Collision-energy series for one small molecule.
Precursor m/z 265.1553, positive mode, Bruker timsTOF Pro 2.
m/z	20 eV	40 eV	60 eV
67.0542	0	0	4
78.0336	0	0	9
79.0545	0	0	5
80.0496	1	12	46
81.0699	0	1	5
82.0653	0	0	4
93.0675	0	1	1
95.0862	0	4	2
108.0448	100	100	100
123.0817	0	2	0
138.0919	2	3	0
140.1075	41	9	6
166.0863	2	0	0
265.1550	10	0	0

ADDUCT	[M+H]+
FRAGMENTS	140.1075 C8H14NO+, 108.0448 C6H6NO+, 80.0496 C5H6N+
FORMULA	C14H20N2O3
SMILES	Cn1cccc1C(=O)N1CCCCC1CCC(=O)O
